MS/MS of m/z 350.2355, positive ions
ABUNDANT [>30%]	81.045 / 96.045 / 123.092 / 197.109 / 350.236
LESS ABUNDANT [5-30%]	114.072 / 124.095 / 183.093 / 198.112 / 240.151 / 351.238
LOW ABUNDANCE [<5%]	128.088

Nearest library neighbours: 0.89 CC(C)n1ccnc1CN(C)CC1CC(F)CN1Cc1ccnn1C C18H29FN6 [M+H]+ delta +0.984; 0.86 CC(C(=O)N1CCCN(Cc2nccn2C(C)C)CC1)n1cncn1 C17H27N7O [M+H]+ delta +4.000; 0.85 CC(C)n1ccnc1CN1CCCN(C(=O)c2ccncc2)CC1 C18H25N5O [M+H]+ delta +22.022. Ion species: [M+H]+. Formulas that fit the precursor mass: C20H32ClN3 (-0.7 ppm), C18H28FN5O (+1.2 ppm), C15H29F2N5O2 (-2.0 ppm), C13H28F5N5 (+5.0 ppm), C15H32FN5OS (-8.4 ppm); 16 CHNOPSFCl formulas within 10 ppm. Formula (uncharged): C18H28FN5O. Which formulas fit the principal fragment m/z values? 197.109 C10H14FN2O+; 123.092 C7H11N2+; 81.045 C4H5N2+. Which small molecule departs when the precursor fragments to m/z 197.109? C8H15N3. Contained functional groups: tertiary amine; pyrrolidine; imidazole. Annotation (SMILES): Cc1cc(CN2CC(F)CC2CN(C)Cc2nccn2C(C)C)on1. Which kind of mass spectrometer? Bruker timsTOF Pro 2. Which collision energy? 20/40/60 eV combined. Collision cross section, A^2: 179.0.
